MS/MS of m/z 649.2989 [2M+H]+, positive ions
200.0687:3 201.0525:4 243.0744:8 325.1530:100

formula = C17H19F3N2O
rdbe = 8
smiles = O=C(NCC#Cc1cccc(C(F)(F)F)c1)NC1CCCCC1
instrument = Bruker timsTOF Pro 2
collision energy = stepped 20/40/60 eV
ccs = 255.9
